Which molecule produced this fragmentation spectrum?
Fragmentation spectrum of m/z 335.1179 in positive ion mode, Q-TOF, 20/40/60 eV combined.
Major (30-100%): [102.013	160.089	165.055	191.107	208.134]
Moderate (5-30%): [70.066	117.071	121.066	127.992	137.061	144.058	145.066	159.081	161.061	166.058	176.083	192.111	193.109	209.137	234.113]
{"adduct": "[M+H]+", "formula": "C15H18N4O3S", "smiles": "COc1ccc(C2CCCN2C(=O)Nc2nncs2)cc1OC"}
